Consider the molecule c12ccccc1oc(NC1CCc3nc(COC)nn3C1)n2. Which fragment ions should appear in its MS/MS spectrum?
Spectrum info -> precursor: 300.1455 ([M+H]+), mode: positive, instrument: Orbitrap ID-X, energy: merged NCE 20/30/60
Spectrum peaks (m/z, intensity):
| m/z | rel. int. |
|---|---|
| 53.038 | 3 |
| 66.046 | 3 |
| 80.049 | 4 |
| 95.049 | 2 |
| 96.044 | 2 |
| 134.071 | 100 |
| 147.055 | 3 |
| 152.082 | 6 |
| 268.119 | 50 |
| 300.145 | 21 |
